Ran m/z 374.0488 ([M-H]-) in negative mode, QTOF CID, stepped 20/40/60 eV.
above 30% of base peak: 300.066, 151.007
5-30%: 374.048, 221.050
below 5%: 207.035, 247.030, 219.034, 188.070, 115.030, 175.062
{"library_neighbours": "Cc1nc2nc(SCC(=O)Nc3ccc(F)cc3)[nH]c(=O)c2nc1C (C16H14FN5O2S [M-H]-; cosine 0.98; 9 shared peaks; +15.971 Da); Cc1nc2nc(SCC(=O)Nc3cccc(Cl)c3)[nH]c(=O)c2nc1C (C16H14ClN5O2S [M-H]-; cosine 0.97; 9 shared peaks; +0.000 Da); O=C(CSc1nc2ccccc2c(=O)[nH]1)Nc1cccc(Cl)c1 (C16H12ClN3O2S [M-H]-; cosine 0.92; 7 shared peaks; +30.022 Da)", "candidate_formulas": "C16H14ClN5O2S (+1.1 ppm), C15H18ClNO6S (+4.6 ppm), C23H15Cl2N (-5.5 ppm), C11H14FN7O3S2 (-6.1 ppm), C13H15Cl2F4N3O (+8.7 ppm); 155 CHNOPSFCl formulas within 10 ppm", "formula": "C16H14ClN5O2S", "smiles": "Cc1nc2nc(SCC(=O)Nc3ccc(Cl)cc3)[nH]c(=O)c2nc1C", "name": "N-(4-chlorophenyl)-2-[(6,7-dimethyl-4-oxo-3,4-dihydropteridin-2-yl)sulfanyl]acetamide"}
